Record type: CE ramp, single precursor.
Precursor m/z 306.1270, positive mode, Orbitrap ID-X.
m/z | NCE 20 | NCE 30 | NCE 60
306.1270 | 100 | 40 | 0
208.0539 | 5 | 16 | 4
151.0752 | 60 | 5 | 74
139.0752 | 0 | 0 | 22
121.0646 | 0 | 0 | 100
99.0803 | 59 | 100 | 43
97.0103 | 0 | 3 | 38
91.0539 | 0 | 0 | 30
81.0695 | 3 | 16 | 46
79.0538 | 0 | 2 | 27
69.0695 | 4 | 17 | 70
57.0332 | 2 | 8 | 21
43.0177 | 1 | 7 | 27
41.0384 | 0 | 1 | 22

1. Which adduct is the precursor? [M+H]+
2. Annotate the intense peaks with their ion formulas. 208.0539 C9H10N3OS+, 99.0803 C6H11O+, 97.0103 C5H5S+, 81.0695 C6H9+, 79.0538 C6H7+, 69.0695 C5H9+, 57.0332 C3H5O+, 43.0177 C2H3O+
3. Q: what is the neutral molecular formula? C15H19N3O2S
4. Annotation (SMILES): O=C(Cc1cccs1)Nc1cnn(CC2CCOCC2)c1
